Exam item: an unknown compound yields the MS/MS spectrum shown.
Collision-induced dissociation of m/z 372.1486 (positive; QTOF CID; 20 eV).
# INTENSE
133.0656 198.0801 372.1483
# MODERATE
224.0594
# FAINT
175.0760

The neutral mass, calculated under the [M+H]+ assumption, is 372.1486 - 1.0073 = 371.1413 Da.
Formula: C20H22ClN3O2, +3.4 ppm, RDBE 11 (one of 77 candidates at 10 ppm).
Here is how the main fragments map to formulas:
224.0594 C10H11ClN3O+, loss of C10H12O
198.0801 C9H13ClN3+, loss of C11H10O2
175.0760 C11H11O2+, loss of C9H12ClN3
133.0656 C9H9O+, loss of C11H14ClN3O
Answer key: 1-[4-(5-chloropyridin-2-yl)piperazin-1-yl]-2-(3,4-dihydro-1H-2-benzopyran-1-yl)ethan-1-one (C20H22ClN3O2); SMILES O=C(CC1OCCc2ccccc21)N1CCN(c2ccc(Cl)cn2)CC1
